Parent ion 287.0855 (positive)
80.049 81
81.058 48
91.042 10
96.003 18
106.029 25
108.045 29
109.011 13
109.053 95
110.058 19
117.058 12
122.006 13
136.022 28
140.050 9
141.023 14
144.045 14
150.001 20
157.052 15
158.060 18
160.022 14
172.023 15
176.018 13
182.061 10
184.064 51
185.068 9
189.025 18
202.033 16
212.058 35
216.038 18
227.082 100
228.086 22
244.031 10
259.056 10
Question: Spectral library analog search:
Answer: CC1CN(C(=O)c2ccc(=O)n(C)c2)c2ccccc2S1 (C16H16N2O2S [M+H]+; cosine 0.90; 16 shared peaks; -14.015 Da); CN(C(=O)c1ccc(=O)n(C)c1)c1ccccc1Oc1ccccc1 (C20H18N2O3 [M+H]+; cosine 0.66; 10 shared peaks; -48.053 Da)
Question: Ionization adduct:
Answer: [M+H]+
Question: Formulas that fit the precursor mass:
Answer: C23H10 (-0.1 ppm), C15H14N2O2S (+2.2 ppm), C9H16F2N2O4S (-5.8 ppm), C10H20FO4PS (-7.6 ppm), C9H19ClN2O4S (+9.8 ppm); 43 CHNOPSFCl formulas within 10 ppm
Question: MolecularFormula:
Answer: C15H14N2O2S
Question: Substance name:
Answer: 5-(3,4-dihydro-2H-1,4-benzothiazine-4-carbonyl)-1-methyl-1,2-dihydropyridin-2-one
Question: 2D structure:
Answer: Cn1cc(C(=O)N2CCSc3ccccc32)ccc1=O
Question: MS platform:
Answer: Bruker timsTOF Pro 2
Question: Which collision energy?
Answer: 60 eV
Question: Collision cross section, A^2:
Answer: 164.0
